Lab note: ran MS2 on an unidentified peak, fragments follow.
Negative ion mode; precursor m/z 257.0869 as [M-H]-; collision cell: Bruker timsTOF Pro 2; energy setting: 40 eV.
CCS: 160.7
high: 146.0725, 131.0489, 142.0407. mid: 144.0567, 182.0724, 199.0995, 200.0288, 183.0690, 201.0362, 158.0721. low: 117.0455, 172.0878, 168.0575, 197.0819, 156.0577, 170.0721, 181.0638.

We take [M-H]-, so the intact neutral weighs 257.0869 + 1.0073 = 258.0942 Da.
With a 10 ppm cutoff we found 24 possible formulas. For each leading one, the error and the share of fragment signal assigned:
C13H14N4S +1.0 ppm, 96%
C10H15FN4OS -3.4 ppm, 77%
C10H12F2N4O2 +5.2 ppm, 78%
C5H10F4N8 -8.8 ppm, 72%
C13H11FN4O +9.6 ppm, 85%
Top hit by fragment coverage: C13H14N4S [+1.0 ppm, RDBE 9]
Sub-formulas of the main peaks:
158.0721 C9H8N3-, loss of C4H5NS
146.0725 C8H8N3-, loss of C5H5NS
144.0567 C8H6N3-, loss of C5H7NS
142.0407 C8H4N3-, loss of C5H9NS
131.0489 C7H5N3-, loss of C6H8NS
Observed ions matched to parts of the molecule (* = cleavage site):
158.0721 *CN(C)c1nc2ccccc2[nH]1
146.0725 *N(C)c1nc2ccccc2[nH]1
144.0567 *N(C)c1nc2ccccc2[nH]1
142.0407 *CN(*)c1nc2ccccc2[nH]1
The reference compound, Cc1ncc(CN(C)c2nc3ccccc3[nH]2)s1, has the formula C13H14N4S.
